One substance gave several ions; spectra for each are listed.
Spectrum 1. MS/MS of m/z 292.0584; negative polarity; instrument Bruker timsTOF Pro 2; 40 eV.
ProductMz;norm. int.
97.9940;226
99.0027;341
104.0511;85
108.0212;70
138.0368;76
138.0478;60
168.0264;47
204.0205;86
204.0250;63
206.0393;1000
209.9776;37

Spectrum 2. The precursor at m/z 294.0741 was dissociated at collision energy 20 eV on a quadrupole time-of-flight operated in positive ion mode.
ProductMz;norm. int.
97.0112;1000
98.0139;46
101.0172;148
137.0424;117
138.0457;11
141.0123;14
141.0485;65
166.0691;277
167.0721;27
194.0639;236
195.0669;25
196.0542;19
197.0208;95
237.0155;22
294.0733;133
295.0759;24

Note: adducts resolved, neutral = 293.0657 from 292.0584 as [M-H]-; 293.0668 from 294.0741 as [M+H]+.
Q: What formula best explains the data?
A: C13H15N3OS2
Q: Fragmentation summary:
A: from the [M+H]+ precursor, 194.0639 C10H12NOS+; 166.0691 C9H12NS+; 137.0424 C8H9S+; 101.0172 C3H5N2S+; 97.0112 C5H5S+
Q: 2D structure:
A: n1ccsc1NC(=O)CN(Cc1ccsc1)C1CC1
